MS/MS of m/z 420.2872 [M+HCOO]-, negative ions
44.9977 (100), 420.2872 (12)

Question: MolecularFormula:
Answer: C22H37N3O2
Question: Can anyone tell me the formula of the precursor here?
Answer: C23H38N3O4-
Question: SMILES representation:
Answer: O=C(NC1CCN(C2CCCCC2)CC1)NC1C2CCOC2C12CCCC2
Question: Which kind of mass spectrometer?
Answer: Orbitrap ID-X
Question: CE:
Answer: 15% (normalized)
